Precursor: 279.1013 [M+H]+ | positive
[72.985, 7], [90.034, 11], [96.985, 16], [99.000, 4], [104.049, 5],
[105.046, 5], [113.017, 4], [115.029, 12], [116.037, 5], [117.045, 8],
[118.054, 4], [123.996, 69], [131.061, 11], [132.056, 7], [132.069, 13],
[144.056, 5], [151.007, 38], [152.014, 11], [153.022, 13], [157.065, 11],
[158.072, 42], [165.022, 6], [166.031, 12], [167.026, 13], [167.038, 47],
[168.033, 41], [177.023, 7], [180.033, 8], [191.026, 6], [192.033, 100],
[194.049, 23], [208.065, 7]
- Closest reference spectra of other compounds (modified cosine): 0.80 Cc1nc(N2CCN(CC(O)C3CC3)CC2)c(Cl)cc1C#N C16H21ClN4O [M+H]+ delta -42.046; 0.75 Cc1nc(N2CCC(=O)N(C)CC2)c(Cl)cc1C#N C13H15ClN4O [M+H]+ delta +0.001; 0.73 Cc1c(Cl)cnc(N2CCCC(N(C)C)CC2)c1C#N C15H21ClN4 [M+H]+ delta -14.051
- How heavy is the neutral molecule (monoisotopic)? 278.0934
- Assigned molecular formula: C13H15ClN4O
- Molecular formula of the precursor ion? C13H16ClN4O+
- Key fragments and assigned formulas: 194.049 C9H9ClN3+, 192.033 C9H7ClN3+, 168.033 C7H7ClN3+, 167.038 C8H8ClN2+, 158.072 C9H8N3+, 153.022 C7H6ClN2+, 151.007 C7H4ClN2+, 123.996 C6H3ClN+
- Groups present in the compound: lactam; nitrile; pyridine; piperazine; aryl chloride
- Candidate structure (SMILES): CCN1CCN(c2nc(C)c(C#N)cc2Cl)CC1=O
- Which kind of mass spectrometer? Bruker timsTOF Pro 2
- CE: 60 eV
- CCS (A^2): 161.1
